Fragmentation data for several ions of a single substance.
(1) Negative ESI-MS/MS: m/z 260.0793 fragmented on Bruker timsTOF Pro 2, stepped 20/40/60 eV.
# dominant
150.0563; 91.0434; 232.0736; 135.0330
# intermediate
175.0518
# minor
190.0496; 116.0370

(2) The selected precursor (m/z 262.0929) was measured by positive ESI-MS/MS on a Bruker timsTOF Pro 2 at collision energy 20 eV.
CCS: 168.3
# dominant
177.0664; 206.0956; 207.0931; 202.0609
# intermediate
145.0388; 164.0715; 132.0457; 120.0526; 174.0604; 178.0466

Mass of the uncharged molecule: 261.0866 from 260.0793 as [M-H]-, 261.0856 from 262.0929 as [M+H]+.
Question: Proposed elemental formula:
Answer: C11H11N5O3
Question: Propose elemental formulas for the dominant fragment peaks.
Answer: from the [M+H]+ precursor, 164.0715 C9H10NO2+; 132.0457 C8H6NO+
Question: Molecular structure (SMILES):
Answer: COC(=O)c1ccc(NC(=O)Cn2cnnn2)cc1
